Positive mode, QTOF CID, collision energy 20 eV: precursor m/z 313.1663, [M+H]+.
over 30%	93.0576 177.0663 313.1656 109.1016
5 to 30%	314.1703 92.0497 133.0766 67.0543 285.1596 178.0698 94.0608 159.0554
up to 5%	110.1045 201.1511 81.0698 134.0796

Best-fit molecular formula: C17H20N4O2. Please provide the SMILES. C12CCC(C1)C(COC(=O)c1cn(Cc3cccnc3)nn1)C2.
